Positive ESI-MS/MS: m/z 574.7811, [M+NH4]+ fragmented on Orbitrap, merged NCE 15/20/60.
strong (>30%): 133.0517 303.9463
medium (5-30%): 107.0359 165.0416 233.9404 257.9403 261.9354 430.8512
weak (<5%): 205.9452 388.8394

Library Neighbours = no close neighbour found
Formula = C9H6I3NO3
Fragments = 430.8512 C9H7I2NO3+, 388.8394 C7H5I2NO2+, 303.9463 C9H7INO3+, 257.9403 C8H5INO+
Smiles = CC(=O)Nc1c(I)cc(I)c(C(=O)O)c1I
Name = Acetrizoic acid
